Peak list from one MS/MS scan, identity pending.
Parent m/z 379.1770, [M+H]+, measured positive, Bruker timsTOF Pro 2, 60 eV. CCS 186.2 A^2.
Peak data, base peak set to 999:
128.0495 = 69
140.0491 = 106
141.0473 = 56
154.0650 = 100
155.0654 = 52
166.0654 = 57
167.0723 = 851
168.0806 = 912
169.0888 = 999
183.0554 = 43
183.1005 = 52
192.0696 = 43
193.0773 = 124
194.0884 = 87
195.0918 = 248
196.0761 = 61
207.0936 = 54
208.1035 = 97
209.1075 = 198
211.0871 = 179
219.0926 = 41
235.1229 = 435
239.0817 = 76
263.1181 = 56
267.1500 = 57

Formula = C21H22N4O3
Name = 2-cyclopropyl-4-[(2R,4S)-4-methoxy-2-(5-methyl-1,3,4-oxadiazol-2-yl)pyrrolidine-1-carbonyl]quinoline
Smiles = COC1CC(c2nnc(C)o2)N(C(=O)c2cc(C3CC3)nc3ccccc23)C1
